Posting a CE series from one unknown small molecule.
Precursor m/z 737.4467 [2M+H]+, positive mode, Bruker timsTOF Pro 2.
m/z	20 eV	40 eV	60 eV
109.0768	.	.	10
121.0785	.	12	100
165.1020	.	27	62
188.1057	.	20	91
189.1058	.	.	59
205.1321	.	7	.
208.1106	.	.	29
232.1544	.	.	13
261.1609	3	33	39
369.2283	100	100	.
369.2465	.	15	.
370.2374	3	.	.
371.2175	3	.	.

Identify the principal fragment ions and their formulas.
369.2283 C21H29N4O2+, 261.1609 C15H21N2O2+, 188.1057 C12H14NO+, 165.1020 C9H13N2O+
Formula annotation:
C21H28N4O2
Deduced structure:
Cn1nccc1C1CC(NC(=O)N2CCCc3ccccc3CC2)CCO1
